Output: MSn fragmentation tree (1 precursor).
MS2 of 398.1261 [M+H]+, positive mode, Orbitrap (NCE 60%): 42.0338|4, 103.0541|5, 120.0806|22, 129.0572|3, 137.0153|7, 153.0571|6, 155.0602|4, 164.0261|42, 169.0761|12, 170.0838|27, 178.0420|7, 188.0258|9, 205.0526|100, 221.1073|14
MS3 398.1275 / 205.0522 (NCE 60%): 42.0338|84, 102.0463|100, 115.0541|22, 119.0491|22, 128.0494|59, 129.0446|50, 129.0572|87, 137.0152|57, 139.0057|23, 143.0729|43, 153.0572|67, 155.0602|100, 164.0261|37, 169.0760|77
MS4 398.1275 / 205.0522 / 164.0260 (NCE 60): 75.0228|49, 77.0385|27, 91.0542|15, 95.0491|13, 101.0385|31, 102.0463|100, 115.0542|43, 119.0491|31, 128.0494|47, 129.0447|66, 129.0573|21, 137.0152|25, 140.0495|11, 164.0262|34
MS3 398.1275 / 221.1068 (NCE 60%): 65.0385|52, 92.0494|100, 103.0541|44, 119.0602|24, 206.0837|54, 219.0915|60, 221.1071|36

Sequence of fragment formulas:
C21H21ClN3O3+, minus C10H11NO3 gives C11H10ClN2+, minus C2H3N gives C9H7ClN+
Formula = C21H20ClN3O3
Smiles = Cc1[nH]nc(-c2ccc(Cl)cc2)c1CC(=O)NC(Cc1ccccc1)C(=O)O
